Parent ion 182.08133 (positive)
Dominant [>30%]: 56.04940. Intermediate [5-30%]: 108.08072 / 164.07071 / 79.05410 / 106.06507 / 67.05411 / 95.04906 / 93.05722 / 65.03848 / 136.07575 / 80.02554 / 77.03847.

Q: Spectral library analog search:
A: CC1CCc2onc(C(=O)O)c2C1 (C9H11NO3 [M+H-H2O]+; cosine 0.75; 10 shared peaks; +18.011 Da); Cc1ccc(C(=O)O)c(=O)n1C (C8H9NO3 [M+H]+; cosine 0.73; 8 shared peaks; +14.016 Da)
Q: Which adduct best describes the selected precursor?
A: [M+H]+
Q: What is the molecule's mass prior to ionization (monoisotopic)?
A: 181.0739
Q: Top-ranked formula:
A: C9H11NO3
Q: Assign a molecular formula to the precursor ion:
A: C9H12NO3+
Q: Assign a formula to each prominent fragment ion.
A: 164.07071 C9H10NO2+; 136.07575 C8H10NO+; 108.08072 C7H10N+; 106.06507 C7H8N+; 93.05722 C6H7N+
Q: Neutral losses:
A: H2O (water) to 164.07071; CH2O2 (formic acid (or H2O + CO)) to 136.07575
Q: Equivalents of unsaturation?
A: 5
Q: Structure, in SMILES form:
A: Cc1cc(C)n(C)c(=O)c1C(=O)O
Q: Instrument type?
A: Orbitrap ID-X
Q: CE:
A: NCE 60
